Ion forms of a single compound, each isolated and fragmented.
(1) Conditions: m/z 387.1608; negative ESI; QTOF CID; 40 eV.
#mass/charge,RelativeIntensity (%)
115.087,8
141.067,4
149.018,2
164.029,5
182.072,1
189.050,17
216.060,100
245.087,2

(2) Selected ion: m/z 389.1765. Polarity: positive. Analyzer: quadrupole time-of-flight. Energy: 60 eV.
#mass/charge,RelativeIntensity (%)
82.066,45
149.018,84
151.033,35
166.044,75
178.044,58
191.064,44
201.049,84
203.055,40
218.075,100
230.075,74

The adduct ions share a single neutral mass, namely 388.1681 from 387.1608 as [M-H]-; 388.1692 from 389.1765 as [M+H]+.
formula	C18H24N6O2S
fragments	from the [M+H]+ precursor, 230.075 C12H12N3S+; 218.075 C11H12N3S+; 201.049 C11H9N2S+; 166.044 C7H8N3S+; 149.018 C7H5N2S+
smiles	CCCC(NC(N)=O)C(=O)N1CC2C(C1)C2Nc1ncnc2scc(C)c12
